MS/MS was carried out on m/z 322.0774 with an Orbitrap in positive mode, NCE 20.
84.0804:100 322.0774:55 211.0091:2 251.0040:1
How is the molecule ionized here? [M+H]+. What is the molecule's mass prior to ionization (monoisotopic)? 321.0703. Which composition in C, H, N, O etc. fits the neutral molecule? C15H16ClN3OS. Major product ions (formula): 84.0804 C5H10N+. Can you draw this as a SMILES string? O=C(CN1CCCC1)Nc1nc(-c2ccc(Cl)cc2)cs1.
